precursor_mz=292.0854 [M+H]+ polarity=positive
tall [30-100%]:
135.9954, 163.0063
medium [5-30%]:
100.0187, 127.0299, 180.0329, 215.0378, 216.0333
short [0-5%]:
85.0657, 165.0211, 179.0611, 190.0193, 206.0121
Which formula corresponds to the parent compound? C14H14ClN3O2
Which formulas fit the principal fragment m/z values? 216.0333 C11H7ClN3+, 206.0121 C9H5ClN3O+, 180.0329 C8H7ClN3+, 163.0063 C8H4ClN2+, 127.0299 C8H3N2+
Detected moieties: amide, methoxy, pyridine, aryl chloride
Best-matching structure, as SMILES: COC(C(=O)Nc1ccc2cc(Cl)cnc2n1)C1CC1
MS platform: Bruker timsTOF Pro 2
CE: 60 eV
Collision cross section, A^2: 166.1
